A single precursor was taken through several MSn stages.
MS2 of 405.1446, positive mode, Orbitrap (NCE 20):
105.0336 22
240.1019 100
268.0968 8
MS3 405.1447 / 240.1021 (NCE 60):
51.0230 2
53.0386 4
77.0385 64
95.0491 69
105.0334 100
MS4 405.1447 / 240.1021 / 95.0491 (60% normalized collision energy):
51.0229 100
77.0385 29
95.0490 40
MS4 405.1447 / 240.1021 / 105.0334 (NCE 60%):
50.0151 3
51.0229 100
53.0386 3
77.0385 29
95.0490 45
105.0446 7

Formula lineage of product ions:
C23H21N2O5+, minus C8H7NO3 gives C15H14NO2+, minus C9H7NO gives C6H7O+
C23H21N2O5+, minus C8H7NO3 gives C15H14NO2+, minus C8H9NO gives C7H5O+
ADDUCT	[M+H]+
FORMULA	C23H20N2O5
SMILES	O=C(O)c1ccc(NC(=O)C(Cc2ccc(O)cc2)NC(=O)c2ccccc2)cc1
NAME	bentiromide
